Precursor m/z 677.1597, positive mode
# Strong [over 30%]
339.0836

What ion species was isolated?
[2M+H]+
Molecular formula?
C15H18N2O3S2
State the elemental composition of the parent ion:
C30H37N4O6S4+
What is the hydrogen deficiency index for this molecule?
8
Which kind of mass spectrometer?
Bruker timsTOF Pro 2
CE:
20 eV
Collision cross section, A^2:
241.3
